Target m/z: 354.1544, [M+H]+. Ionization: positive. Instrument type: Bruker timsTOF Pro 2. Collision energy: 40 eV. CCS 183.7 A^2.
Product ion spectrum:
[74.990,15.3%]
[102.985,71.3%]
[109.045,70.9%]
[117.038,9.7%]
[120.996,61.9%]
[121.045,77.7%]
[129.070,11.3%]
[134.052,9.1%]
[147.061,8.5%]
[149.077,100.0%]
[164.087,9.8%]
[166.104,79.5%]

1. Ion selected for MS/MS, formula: C18H25FNO3S+
2. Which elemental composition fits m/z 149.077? C10H10F+
3. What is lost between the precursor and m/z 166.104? C8H12O3S
4. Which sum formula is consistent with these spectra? C18H24FNO3S
5. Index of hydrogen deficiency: 7
6. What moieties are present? amide, benzene ring, aryl fluoride
7. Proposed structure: O=C(CCS(=O)(=O)C1CCCC1)NCC1(c2ccc(F)cc2)CC1
8. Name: 3-(cyclopentanesulfonyl)-N-{[1-(4-fluorophenyl)cyclopropyl]methyl}propanamide
